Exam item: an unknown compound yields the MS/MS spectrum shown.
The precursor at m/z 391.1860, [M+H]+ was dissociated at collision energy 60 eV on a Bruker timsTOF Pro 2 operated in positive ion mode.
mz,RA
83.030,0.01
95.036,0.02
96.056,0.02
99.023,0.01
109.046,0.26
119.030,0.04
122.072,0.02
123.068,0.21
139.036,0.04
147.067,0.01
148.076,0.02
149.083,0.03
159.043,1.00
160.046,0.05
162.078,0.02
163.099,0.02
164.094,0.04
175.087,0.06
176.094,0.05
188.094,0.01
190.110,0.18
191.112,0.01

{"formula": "C19H21F3N6", "smiles": "CCc1cc(N2CCN(Cc3cccc(C(F)(F)F)c3)CC2)n2ncnc2n1"}
